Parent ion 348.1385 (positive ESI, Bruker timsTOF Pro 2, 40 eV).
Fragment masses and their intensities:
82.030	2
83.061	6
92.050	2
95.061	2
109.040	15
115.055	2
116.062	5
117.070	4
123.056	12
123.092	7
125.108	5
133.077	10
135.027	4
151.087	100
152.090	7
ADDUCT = [M+H]+
NEUTRAL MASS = 347.1304
PRECURSOR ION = C17H22N3O3S+
FRAGMENTS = 151.087 C8H11N2O+, 133.077 C8H9N2+, 125.108 C7H13N2+, 123.092 C7H11N2+, 123.056 C6H7N2O+, 116.062 C9H8+, 109.040 C5H5N2O+, 83.061 C4H7N2+
FORMULA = C17H21N3O3S
RDBE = 9
GROUPS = amide; benzene ring; pyrazole
SMILES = c1cccc2c1S(=O)(=O)CC2CNC(=O)c1cn(C)nc1C(C)C
